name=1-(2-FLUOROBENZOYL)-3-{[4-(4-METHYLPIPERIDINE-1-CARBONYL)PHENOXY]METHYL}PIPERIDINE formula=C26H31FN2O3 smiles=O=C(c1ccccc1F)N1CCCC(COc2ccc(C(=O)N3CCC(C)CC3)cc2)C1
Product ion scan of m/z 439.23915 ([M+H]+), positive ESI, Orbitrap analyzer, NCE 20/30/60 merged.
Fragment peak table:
105.03310:2 (C7H5O+), 123.02361:100 (C7H4FO+), 161.05926:5 (C10H9O2+), 166.06592:3 (C9H9FNO+), 220.11315:93 (C13H15FNO+), 340.13424:11 (C20H19FNO3+),
358.14487:24 (C23H20NO3+), 439.23905:44 (C26H32FN2O3+)
